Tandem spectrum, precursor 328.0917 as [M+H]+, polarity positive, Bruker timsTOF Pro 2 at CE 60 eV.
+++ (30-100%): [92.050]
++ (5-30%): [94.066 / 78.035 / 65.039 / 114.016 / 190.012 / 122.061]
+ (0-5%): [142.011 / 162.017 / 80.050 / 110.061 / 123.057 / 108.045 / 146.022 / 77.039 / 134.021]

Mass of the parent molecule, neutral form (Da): 327.0831
Composition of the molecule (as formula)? C14H12F3N3O3
Identify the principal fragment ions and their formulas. 190.012 C7H3F3NO2+; 162.017 C6H3F3NO+; 122.061 C7H8NO+; 94.066 C6H8N+
How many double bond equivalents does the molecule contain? 9
Which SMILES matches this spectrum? COc1ncccc1CNC(=O)c1ccc(C(F)(F)F)[nH]c1=O
Compound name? N-[(2-methoxypyridin-3-yl)methyl]-2-oxo-6-(trifluoromethyl)-1,2-dihydropyridine-3-carboxamide
